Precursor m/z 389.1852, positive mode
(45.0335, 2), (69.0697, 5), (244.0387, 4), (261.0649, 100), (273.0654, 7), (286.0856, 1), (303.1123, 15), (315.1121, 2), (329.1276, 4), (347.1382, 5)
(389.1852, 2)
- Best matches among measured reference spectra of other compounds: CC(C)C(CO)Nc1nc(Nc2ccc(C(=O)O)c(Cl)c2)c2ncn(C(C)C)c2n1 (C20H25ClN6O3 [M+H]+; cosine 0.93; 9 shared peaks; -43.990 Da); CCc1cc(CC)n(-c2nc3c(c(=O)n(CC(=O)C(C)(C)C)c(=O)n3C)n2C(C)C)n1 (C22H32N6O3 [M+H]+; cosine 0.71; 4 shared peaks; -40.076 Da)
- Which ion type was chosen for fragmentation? [M+H]+
- What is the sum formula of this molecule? C19H25ClN6O
- Annotate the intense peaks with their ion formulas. 347.1382 C16H20ClN6O+; 303.1123 C14H16ClN6+; 273.0654 C12H10ClN6+; 261.0649 C11H10ClN6+; 69.0697 C5H9+
- What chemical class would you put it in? Imidazopyrimidines / Purines and purine derivatives
- Can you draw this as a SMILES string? n1(C(C)C)cnc2c(Nc3cccc(Cl)c3)nc(NC(CO)C(C)C)nc21
- What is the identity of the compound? purvalanol A
- Instrument: Orbitrap ID-X
- CE: NCE 45%
